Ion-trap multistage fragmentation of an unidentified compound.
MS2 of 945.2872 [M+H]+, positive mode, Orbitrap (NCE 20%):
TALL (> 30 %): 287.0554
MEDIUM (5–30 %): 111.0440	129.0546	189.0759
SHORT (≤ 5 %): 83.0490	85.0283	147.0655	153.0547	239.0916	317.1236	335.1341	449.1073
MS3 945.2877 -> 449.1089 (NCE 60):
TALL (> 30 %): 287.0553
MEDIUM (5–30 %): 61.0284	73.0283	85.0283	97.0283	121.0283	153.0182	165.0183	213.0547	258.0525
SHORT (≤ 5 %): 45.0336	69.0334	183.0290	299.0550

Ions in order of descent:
C41H53O25+ -(C20H32O14)-> C21H21O11+
- What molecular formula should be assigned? C41H52O25
- Resolved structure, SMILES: C1(Oc2cc(O)c3c(=O)c(OC4OC(COC5OC(C)C(O)C(O)C5O)C(O)C(O)C4OC4OC(C)C(OC(C)=O)C(O)C4O)c(-c4ccc(O)cc4)oc3c2)OC(CO)C(O)C(O)C1O
